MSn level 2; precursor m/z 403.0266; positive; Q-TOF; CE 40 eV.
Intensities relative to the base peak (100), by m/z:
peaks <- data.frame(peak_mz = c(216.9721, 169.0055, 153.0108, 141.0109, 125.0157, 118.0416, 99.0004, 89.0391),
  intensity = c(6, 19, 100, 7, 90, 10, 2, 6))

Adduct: [M+H]+
Formula: C17H11ClN4O4S
Smiles: Clc1cc2c(c(S(=O)(=O)Nc3nnc(-c4cccc(C#N)c4)o3)c1)OCC2
